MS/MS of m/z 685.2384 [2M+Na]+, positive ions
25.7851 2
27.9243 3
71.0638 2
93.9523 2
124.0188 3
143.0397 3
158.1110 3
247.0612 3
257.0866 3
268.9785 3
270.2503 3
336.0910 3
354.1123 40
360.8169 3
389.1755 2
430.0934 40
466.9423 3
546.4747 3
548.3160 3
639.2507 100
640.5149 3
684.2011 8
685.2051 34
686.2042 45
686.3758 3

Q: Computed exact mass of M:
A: 331.1242
Q: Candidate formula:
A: C18H21NO3S
Q: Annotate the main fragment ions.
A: 143.0397 C6H9NOS+
Q: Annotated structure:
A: CCc1ccccc1S(=O)(=O)NCC1CCOc2ccccc21
Q: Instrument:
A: Bruker timsTOF Pro 2
Q: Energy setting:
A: 20 eV
Q: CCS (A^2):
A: 232.8
